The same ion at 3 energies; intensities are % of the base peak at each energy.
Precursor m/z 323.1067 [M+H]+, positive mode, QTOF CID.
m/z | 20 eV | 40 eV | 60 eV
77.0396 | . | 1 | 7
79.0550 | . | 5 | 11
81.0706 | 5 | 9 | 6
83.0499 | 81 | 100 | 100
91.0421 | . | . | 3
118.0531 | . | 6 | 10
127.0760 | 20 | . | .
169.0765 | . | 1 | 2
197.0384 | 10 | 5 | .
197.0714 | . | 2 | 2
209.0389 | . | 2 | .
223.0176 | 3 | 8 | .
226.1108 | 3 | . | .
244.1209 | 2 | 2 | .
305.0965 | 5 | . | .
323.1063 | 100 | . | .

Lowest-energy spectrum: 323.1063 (C15H19N2O4S+) on top. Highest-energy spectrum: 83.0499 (C5H7O+) on top.
Annotate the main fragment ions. 197.0384 C8H9N2O2S+; 118.0531 C7H6N2+; 83.0499 C5H7O+; 79.0550 C6H7+. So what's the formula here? C15H18N2O4S. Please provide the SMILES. CS(=O)(=O)c1ccc(-c2noc(CC3CCOCC3)n2)cc1.
